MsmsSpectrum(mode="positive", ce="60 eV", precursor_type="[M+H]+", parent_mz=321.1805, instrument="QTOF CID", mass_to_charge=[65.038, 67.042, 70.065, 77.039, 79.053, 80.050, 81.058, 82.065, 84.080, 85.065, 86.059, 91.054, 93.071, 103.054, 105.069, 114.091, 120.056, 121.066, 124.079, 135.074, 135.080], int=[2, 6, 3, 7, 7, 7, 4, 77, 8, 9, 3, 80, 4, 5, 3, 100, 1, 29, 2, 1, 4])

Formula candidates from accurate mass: C17H24N2O4 (-1.2 ppm), C10H21F5N6 (-4.9 ppm), C15H29O5P (-6.4 ppm), C7H23ClF2N10 (-9.8 ppm); 27 CHNOPSFCl formulas within 10 ppm. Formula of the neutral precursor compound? C17H24N2O4. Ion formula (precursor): C17H25N2O4+. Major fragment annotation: 121.066 C8H9O+, 114.091 C6H12NO+, 91.054 C7H7+, 85.065 C5H9O+, 82.065 C5H8N+. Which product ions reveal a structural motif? 91.054 = benzyl/tropylium, 77.039 = phenyl. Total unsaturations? 7. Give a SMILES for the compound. O=C(N)C1(COC)CCCN1C(=O)CCc1ccccc1OC.
